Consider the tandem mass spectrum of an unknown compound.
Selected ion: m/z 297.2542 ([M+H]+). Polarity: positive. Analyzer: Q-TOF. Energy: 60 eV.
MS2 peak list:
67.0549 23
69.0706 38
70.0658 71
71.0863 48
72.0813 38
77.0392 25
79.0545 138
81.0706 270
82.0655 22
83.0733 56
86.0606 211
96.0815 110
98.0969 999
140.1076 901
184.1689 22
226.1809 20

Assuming [M+H]+, subtracting the adduct gives 297.2542 - 1.0073 = 296.2469 Da for the neutral.
At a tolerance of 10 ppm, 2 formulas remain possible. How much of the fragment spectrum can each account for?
C17H32N2O2 +1.8 ppm, 99%
C10H29FN8O +7.0 ppm, 4%
C17H32N2O2 was retained as the molecular formula: +1.8 ppm, RDBE 3, best fragment agreement.
With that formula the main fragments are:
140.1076 C8H14NO+, loss of C9H19NO
98.0969 C6H12N+, loss of C11H21NO2
86.0606 C4H8NO+, loss of C13H25NO
81.0706 C6H9+, loss of C11H24N2O2
79.0545 C6H7+, loss of C11H26N2O2
Structure: CC(=O)N1CCN(CCCCC2CCOCC2)C(C)(C)C1 (C17H32N2O2).
